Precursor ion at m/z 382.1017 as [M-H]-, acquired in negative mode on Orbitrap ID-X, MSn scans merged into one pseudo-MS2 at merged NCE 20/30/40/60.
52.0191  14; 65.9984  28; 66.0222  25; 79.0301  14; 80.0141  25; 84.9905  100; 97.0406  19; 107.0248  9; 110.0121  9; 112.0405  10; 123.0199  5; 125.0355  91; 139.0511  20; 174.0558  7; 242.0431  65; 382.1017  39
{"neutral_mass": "383.1093", "formula": "C17H16F3N3O4", "groups": "ester; amide; methoxy; benzene ring; pyrazole; trifluoromethyl", "smiles": "COC(=O)c1cnn(CC(=O)NC2(c3ccc(OC(F)(F)F)cc3)CC2)c1"}
